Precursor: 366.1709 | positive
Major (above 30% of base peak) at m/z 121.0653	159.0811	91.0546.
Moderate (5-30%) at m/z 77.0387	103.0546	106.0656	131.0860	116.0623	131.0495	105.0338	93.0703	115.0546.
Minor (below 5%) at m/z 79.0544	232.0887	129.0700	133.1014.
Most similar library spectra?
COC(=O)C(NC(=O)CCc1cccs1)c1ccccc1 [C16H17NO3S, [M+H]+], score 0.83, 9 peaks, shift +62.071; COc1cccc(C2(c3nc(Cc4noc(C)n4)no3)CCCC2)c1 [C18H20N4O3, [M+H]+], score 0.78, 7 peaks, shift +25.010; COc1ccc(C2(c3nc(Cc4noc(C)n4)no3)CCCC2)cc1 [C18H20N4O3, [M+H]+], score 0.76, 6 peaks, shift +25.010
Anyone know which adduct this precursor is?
[M+H]+
Candidate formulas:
C15H20F5N5 (-0.7 ppm), C22H23NO4 (+2.5 ppm), C12H22ClF2N9 (-5.1 ppm), C16H24N5O3P (+5.3 ppm), C15H25F6NS (+6.7 ppm); 63 CHNOPSFCl formulas within 10 ppm
Neutral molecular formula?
C22H23NO4
Identify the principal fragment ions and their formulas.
159.0811 C11H11O+, 121.0653 C8H9O+, 91.0546 C7H7+
Elucidated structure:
COC(=O)CC(NC(=O)Cc1coc2c(C)c(C)ccc12)c1ccccc1
Annotated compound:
methyl 3-[2-(6,7-dimethyl-1-benzofuran-3-yl)acetamido]-3-phenylpropanoate
Which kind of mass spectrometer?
Bruker timsTOF Pro 2
Which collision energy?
60 eV
CCS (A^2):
184.7
